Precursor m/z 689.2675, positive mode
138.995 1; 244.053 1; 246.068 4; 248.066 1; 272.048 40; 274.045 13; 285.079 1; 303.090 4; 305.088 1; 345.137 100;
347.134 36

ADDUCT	[2M+H]+
NEUTRAL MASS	344.1292
FORMULA	C19H21ClN2O2
SMILES	Cc1ccc(NC(=O)c2ccccc2Cl)cc1C(=O)N(C)C(C)C
INSTRUMENT	Bruker timsTOF Pro 2
COLLISION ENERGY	stepped 20/40/60 eV
CCS	250.9
